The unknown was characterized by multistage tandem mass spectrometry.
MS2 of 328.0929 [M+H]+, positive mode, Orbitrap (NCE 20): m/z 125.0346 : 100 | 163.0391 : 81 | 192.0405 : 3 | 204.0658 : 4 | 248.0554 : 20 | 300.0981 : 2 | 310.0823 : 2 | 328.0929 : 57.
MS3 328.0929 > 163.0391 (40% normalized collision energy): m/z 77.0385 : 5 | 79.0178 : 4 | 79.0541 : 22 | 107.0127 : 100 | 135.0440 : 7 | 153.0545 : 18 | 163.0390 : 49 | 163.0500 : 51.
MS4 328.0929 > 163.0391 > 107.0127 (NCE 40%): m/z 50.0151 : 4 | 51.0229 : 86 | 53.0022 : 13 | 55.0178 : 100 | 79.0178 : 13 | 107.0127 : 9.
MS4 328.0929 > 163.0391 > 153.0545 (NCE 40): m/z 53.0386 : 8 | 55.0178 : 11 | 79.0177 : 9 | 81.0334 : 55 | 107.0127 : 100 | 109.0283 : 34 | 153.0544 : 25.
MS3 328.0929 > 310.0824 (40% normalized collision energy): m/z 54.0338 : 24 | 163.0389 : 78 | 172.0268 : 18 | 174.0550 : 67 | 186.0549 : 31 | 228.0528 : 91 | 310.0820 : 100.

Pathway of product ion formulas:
C16H14N3O5+ -(H2O)-> C16H12N3O4+
formula	C16H13N3O5
smiles	Cc1cc(NC(=O)c2cc(-c3ccc4c(c3)OCCO4)on2)no1
